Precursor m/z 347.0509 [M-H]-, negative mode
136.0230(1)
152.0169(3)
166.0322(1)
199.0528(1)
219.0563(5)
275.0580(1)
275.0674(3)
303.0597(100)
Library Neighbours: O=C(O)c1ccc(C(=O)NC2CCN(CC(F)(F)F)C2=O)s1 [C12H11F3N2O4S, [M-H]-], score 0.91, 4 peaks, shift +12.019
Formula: C16H13FN2O4S
Fragments: 303.0597 C15H12FN2O2S-; 275.0674 C14H12FN2OS-; 152.0169 C7H6NOS-
Rdbe: 11
Name: 5-{[1-(2-fluorophenyl)-2-oxopyrrolidin-3-yl]carbamoyl}thiophene-2-carboxylic acid
Smiles: c1cc(C(=O)NC2CCN(c3ccccc3F)C2=O)sc1C(=O)O
Instrument: Bruker timsTOF Pro 2
Collision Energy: stepped 20/40/60 eV
Ccs: 202.1
